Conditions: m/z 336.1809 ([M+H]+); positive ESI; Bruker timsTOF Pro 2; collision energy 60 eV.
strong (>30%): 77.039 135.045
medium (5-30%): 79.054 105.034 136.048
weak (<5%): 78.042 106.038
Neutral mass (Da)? 335.1733
Annotate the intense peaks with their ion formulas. 135.045 C8H7O2+, 105.034 C7H5O+, 77.039 C6H5+
Formula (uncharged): C18H25NO5
Resolved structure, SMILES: OC(COCc1ccc2c(c1)OCO2)CN1CCOCC12CCC2
